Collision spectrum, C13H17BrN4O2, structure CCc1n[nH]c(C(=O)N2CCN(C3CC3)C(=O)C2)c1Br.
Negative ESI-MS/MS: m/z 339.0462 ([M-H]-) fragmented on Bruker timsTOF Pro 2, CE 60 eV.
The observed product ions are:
m/z       Rel. Int.
-------------------
78.920    999
172.972   281
143.945   123
117.930   118
